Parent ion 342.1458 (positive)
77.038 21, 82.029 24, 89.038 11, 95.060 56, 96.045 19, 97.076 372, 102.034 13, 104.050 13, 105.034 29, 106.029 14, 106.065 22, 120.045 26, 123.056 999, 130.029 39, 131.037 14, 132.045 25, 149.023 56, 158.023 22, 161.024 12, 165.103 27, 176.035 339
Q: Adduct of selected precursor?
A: [M+H]+
Q: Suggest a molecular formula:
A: C18H19N3O4
Q: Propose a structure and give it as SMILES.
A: CCCn1nc(C)c(C(=O)Nc2ccc3oc(C(=O)O)cc3c2)c1C
Q: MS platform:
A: Bruker timsTOF Pro 2
Q: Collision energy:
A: 60 eV
Q: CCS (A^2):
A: 189.8
